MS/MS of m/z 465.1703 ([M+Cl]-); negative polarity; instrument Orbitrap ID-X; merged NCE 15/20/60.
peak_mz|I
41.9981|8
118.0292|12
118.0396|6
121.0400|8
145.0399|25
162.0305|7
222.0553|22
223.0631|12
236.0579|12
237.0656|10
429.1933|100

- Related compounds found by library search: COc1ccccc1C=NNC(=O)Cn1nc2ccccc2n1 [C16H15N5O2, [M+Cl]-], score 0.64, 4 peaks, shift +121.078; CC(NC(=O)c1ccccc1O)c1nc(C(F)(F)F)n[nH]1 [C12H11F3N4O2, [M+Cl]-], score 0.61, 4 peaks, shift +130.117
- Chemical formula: C25H26N4O3
- Determine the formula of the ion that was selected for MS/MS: C25H26ClN4O3-
- What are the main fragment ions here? 429.1933 C25H25N4O3-, 223.0631 C12H7N4O-, 222.0553 C14H8NO2-
- Which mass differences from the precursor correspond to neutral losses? ClH (hydrogen chloride) to 429.1933
- Hallmark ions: 41.9981 = cyanate
- Proposed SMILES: CCCCCOc1ccc(C2Nc3ccccc3C(=O)N2NC(=O)c2ccncc2)cc1
